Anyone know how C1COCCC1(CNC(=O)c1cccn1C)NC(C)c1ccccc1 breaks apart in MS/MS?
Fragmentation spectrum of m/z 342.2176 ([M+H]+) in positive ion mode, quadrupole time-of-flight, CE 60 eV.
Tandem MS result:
mz = [77.040, 79.055, 80.050, 97.065, 103.055, 105.071, 108.045];
int = [0.17, 0.17, 0.14, 0.02, 0.14, 0.70, 1.00];
assignment = ["C6H5+", "C6H7+", "C5H6N+", "C6H9O+", "C8H7+", "C8H9+", "C6H6NO+"]
